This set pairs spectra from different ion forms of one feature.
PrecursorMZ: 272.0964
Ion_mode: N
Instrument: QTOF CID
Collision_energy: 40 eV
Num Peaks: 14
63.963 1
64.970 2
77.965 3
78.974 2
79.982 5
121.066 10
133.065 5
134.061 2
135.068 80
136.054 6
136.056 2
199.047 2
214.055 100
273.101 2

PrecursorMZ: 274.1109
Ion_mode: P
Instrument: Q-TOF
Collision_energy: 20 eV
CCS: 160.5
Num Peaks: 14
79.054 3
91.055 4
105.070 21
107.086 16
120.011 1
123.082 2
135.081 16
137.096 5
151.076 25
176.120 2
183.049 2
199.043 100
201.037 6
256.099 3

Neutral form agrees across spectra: 273.1037 from 272.0964 as [M-H]-, 273.1036 from 274.1109 as [M+H]+.
Question: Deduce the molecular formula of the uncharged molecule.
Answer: C12H19NO4S
Question: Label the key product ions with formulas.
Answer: from the [M+H]+ precursor, 199.043 C9H11O3S+; 137.096 C9H13O+; 135.081 C9H11O+; 107.086 C8H11+; 105.070 C8H9+
Question: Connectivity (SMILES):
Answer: COc1cc(C)c(C)cc1S(=O)(=O)NCC(C)O
